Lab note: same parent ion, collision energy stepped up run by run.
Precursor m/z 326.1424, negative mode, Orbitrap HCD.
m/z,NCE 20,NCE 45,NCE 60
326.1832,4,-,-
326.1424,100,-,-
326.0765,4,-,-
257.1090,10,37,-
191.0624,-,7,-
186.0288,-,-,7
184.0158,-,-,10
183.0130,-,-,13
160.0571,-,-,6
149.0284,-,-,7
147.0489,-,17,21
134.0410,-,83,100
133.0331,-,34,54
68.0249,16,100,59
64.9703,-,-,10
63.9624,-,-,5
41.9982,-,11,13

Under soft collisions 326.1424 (C17H17FN5O-) leads; under hard collisions 134.0410 (C8H5FN-) leads.
ADDUCT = [M-H]-
FRAGMENTS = 257.1090 C15H14FN2O-; 183.0130 C11H2FNO-; 134.0410 C8H5FN-; 133.0331 C8H4FN-; 68.0249 C2H2N3-; 41.9982 CNO-
FORMULA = C17H18FN5O
SMILES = C(C1CCCN(C(=O)c2cc3cc(F)ccc3[nH]2)C1)n1ccnn1
